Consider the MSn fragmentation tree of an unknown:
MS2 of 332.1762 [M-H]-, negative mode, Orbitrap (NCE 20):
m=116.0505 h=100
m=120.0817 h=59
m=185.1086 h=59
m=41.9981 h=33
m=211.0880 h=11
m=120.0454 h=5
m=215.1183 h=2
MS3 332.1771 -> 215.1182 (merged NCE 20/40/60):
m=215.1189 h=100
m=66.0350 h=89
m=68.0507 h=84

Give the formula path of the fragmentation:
C21H22N3O- -(C8H7N)-> C13H15N2O-
Question: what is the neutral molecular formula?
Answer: C21H23N3O
Question: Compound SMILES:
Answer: CCc1ccc(NC(=O)N2CCCC2C(C#N)c2ccccc2)cc1
